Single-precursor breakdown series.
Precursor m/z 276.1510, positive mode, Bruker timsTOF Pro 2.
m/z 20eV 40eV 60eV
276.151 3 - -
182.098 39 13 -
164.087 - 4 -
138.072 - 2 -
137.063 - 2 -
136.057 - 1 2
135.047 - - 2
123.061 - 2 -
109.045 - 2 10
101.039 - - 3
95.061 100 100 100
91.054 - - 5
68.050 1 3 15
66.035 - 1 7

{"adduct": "[M+H]+", "fragments": "182.098 C10H13FNO+, 109.045 C7H6F+, 95.061 C5H7N2+, 68.050 C4H6N+", "formula": "C15H18FN3O", "smiles": "Cc1n[nH]cc1CN1CCOC(c2cccc(F)c2)C1"}
